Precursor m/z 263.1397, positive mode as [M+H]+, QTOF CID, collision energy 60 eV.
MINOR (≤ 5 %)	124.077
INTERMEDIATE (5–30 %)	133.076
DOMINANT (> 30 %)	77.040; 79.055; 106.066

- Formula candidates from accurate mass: C11H19FN2O4 (-1.8 ppm), C14H18N2O3 (+2.6 ppm), C12H20F2N2S (+3.4 ppm); 13 CHNOPSFCl formulas within 10 ppm
- Which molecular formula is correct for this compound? C14H18N2O3
- Note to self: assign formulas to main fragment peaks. 133.076 C8H9N2+, 106.066 C7H8N+, 79.055 C6H7+, 77.040 C6H5+
- In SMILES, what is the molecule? Cc1cc(C)nc(C(=O)NC2CC(CC(=O)O)C2)c1
